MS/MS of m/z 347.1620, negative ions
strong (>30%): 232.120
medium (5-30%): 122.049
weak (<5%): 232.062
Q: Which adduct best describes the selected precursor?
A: [M-H]-
Q: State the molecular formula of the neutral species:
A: C18H24N2O5
Q: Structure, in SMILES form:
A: COc1ccc(NC(=O)C(C)C(=O)O)cc1NC(=O)C1CCCCC1
Q: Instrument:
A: Bruker timsTOF Pro 2
Q: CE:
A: 40 eV
Q: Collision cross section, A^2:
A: 256.3
